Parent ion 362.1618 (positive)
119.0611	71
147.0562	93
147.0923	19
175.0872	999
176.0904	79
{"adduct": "[M+H]+", "neutral_mass": "361.1539", "formula": "C20H19N5O2", "smiles": "CCn1c(=O)n(CC(=O)Nc2cccc(-n3cccn3)c2)c2ccccc21", "name": "2-(3-ethyl-2-oxo-2,3-dihydro-1H-1,3-benzodiazol-1-yl)-N-[3-(1H-pyrazol-1-yl)phenyl]acetamide", "instrument": "Bruker timsTOF Pro 2", "collision_energy": "40 eV", "ccs": "176.9"}
